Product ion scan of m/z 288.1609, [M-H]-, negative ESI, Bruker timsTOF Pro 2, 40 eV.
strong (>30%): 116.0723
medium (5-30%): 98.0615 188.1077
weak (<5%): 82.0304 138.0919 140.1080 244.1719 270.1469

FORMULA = C17H23NO3
NAME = 4-[2-(3-phenylcyclobutyl)acetamido]pentanoic acid
SMILES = CC(CCC(=O)O)NC(=O)CC1CC(c2ccccc2)C1
